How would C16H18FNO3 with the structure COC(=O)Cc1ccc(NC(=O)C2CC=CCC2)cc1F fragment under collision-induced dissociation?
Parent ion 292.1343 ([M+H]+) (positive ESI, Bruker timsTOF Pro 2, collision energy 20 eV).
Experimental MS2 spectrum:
81.0712	3	C6H9+
83.0864	4	C6H11+
124.0564	20	C7H7FN+
150.0358	12	C8H5FNO+
182.0621	12	C9H9FNO2+
184.0775	2	C9H11FNO2+
210.0569	68	C10H9FNO3+
232.1143	61	C14H15FNO+
264.1398	2	C15H19FNO2+
274.1241	3	C16H17FNO2+
292.1348	100	C16H19FNO3+
